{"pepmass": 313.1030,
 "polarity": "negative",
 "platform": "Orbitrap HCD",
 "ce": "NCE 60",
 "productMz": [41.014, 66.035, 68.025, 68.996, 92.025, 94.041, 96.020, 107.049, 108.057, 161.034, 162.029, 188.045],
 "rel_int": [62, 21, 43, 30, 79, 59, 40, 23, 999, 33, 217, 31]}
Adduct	[M-H]-
Formula	C12H13F3N6O
Rdbe	8
Smiles	FC(F)(F)c1ccnc(NCC2CCC(c3ncn[nH]3)O2)n1
